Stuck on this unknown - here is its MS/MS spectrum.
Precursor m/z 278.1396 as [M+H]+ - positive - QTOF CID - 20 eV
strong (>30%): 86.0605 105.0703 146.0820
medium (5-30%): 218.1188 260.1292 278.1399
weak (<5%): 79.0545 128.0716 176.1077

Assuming [M+H]+, what neutral mass results? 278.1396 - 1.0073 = 277.1323 Da.
Mass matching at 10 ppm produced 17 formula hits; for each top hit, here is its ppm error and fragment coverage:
C15H19NO4 +3.3 ppm, 100%
C9H20N5O3P +7.0 ppm, 100%
C8H16FN7O3 +8.9 ppm, 100%
Candidate C15H19NO4 preferred (+3.3 ppm, RDBE 7); candidates such as C9H20N5O3P achieve the same coverage only with more heteroatom kinds.
Identify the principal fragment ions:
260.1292 C15H18NO3+, loss of water (H2O)
218.1188 C13H16NO2+, loss of acetic acid (C2H4O2)
146.0820 C6H12NO3+, loss of C9H8O
128.0716 C6H10NO2+, loss of C9H10O2
105.0703 C8H9+, loss of C7H11NO4
86.0605 C4H8NO+, loss of C11H12O3
Compound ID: 2-[4-(2-phenylpropanoyl)morpholin-3-yl]acetic acid; molecular formula C15H19NO4; SMILES CC(C(=O)N1CCOCC1CC(=O)O)c1ccccc1
A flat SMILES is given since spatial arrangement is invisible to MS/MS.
